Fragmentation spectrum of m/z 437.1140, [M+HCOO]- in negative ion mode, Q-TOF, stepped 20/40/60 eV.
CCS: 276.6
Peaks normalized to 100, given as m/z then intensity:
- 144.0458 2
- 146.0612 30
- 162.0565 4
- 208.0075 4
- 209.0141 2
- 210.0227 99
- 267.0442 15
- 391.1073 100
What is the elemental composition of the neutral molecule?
C17H20N4O5S
Does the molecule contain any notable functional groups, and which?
lactam; alcohol; sulfonamide; benzene ring; pyrrolidine
What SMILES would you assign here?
CCc1noc(C2CC(O)CN2S(=O)(=O)c2ccc3c(c2)C(=O)NCC3)n1
